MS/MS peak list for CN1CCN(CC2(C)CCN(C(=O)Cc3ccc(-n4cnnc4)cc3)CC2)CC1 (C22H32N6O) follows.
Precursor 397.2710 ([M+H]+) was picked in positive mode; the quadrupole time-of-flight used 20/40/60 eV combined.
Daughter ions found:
(397.2717,100.0) [C22H33N6O+],
(112.1119,75.4) [C7H14N+],
(370.2597,20.7) [C21H32N5O+],
(186.0686,19.9),
(131.0615,16.4),
(233.1390,10.5)
CCS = 209.0
